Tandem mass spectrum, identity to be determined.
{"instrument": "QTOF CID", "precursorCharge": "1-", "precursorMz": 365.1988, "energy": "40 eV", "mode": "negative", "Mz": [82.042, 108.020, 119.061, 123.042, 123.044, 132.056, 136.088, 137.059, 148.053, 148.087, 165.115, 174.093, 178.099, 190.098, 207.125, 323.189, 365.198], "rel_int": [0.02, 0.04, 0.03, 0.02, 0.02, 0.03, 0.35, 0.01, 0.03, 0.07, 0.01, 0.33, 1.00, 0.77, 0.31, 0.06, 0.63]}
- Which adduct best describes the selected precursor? [M-H]-
- Which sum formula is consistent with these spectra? C21H26N4O2
- Report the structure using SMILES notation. CC(=O)Nc1c[nH]nc1C1CCCN(C(=O)c2ccc3c(c2)CCCC3)C1
